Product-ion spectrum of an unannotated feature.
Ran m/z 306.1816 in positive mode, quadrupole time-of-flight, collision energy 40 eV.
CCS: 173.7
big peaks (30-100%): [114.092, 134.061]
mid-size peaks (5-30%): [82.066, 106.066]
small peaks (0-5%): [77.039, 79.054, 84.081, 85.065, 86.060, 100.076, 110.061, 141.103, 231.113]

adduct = [M+H]+
precursor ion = C16H24N3O3+
fragments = 134.061 C8H8NO+; 114.092 C6H12NO+; 106.066 C7H8N+; 82.066 C5H8N+
formula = C16H23N3O3
groups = amide; methoxy; pyridine; pyrrolidine
smiles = CNC(=O)C1(COC)CCCN1C(=O)Cc1ccc(C)nc1
name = 2-(methoxymethyl)-N-methyl-1-[2-(6-methylpyridin-3-yl)acetyl]pyrrolidine-2-carboxamide
